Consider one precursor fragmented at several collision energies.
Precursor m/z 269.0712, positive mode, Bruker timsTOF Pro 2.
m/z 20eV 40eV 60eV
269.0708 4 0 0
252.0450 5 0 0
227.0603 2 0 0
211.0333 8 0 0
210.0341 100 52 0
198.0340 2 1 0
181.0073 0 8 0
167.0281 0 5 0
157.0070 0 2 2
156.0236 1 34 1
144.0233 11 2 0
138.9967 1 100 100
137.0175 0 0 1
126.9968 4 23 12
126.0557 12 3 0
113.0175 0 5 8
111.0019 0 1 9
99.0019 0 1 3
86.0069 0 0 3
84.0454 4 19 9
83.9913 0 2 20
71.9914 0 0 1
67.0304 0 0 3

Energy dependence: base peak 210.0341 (C8H8N3O2S+) at low CE -> 138.9967 (C5H3N2OS+) at high CE.
What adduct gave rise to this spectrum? [M+H]+
Note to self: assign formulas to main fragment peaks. 210.0341 C8H8N3O2S+, 156.0236 C5H6N3OS+, 144.0233 C4H6N3OS+, 138.9967 C5H3N2OS+, 126.9968 C4H3N2OS+, 126.0557 C6H8NO2+, 84.0454 C4H6NO+, 83.9913 C3H2NS+
Candidate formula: C10H12N4O3S
Molecular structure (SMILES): CC(=O)N1CC(C(=O)Nc2nc(C(N)=O)cs2)C1
Proposed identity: 2-(1-acetylazetidine-3-amido)-1,3-thiazole-4-carboxamide
